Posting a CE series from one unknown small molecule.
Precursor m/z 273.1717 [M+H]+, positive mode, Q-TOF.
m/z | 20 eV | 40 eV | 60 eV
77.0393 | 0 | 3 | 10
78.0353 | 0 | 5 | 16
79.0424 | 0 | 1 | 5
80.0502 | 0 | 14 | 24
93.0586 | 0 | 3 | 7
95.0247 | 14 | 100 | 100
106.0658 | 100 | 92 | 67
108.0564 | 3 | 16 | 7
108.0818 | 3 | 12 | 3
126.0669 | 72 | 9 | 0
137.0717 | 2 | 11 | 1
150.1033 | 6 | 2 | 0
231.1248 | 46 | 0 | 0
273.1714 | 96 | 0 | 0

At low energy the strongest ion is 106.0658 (C7H8N+), but at high energy 95.0247 (C4H3N2O+) outgrows it.
Identify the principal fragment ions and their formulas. 231.1248 C12H15N4O+; 137.0717 C7H9N2O+; 126.0669 C5H8N3O+; 108.0818 C7H10N+; 108.0564 C5H6N3+; 106.0658 C7H8N+; 95.0247 C4H3N2O+; 80.0502 C5H6N+
From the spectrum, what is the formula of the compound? C15H20N4O
Proposed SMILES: CC(c1cccnc1)N(C)C(=O)c1ccnn1C(C)C
Name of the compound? N-methyl-1-(propan-2-yl)-N-[1-(pyridin-3-yl)ethyl]-1H-pyrazole-5-carboxamide
